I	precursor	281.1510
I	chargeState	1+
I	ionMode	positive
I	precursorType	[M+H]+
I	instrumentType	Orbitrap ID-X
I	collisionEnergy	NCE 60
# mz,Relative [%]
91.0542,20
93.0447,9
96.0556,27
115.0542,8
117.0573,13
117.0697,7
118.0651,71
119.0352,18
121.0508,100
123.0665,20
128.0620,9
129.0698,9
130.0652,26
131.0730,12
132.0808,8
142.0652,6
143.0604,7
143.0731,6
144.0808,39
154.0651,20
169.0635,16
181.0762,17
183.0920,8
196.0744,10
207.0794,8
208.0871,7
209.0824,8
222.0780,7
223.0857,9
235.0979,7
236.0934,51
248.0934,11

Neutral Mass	280.1436
Precursor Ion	C15H17N6+
Fragments	236.0934 C13H10N5+; 144.0808 C10H10N+; 130.0652 C9H8N+; 121.0508 C5H5N4+; 119.0352 C5H3N4+; 118.0651 C8H8N+; 117.0573 C8H7N+; 91.0542 C7H7+
Diagnostic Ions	91.0542 = benzyl/tropylium
Formula	C15H16N6
Rdbe	11
Groups	primary amine, aniline nitrogen, benzene ring, pyrazole, pyrimidine
Smiles	c1cccc2c1C(CCN)CN2c1ncnc2[nH]ncc12
